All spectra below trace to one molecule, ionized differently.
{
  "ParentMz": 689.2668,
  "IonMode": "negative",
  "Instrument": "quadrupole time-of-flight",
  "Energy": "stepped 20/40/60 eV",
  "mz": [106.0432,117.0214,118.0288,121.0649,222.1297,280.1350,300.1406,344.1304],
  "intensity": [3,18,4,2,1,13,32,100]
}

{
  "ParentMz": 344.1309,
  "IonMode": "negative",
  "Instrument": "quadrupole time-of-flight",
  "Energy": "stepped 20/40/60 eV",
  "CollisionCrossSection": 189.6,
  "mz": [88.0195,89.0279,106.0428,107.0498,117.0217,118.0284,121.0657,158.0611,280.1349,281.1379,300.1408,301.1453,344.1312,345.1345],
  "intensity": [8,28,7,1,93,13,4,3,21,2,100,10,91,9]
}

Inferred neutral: 345.1370 from 689.2668 as [2M-H]-; 345.1382 from 344.1309 as [M-H]-
Formula	C19H20FNO4
Fragments	from the [2M-H]- precursor, 344.1304 C19H19FNO4-; 300.1406 C18H19FNO2-; 118.0288 C7H4NO-
Smiles	COc1ccccc1CC(C)(C)NC(=O)c1ccc(C(=O)O)cc1F
